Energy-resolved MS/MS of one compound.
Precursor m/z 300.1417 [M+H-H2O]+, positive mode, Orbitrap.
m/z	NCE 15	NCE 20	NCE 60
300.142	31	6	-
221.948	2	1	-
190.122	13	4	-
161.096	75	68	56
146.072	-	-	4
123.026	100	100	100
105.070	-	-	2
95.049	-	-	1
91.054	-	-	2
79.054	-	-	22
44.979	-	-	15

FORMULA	C18H23NO2S
SMILES	CC(C)(C)c1ccc(C(=O)NCCC(O)c2cccs2)cc1
